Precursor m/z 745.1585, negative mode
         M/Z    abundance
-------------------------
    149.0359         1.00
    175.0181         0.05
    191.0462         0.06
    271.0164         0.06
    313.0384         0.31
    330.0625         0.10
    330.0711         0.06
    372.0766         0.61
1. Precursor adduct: [2M-H]-
2. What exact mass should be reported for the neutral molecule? 373.0829
3. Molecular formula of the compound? C18H16ClN3O4
4. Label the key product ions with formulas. 313.0384 C16H10ClN2O3-, 191.0462 C9H7N2O3-, 149.0359 C7H5N2O2-
5. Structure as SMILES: CC(=O)NC(CC(=O)Nc1ccc2oc(=O)[nH]c2c1)c1ccc(Cl)cc1
6. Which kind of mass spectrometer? Bruker timsTOF Pro 2
7. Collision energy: 60 eV
8. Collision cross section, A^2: 273.3
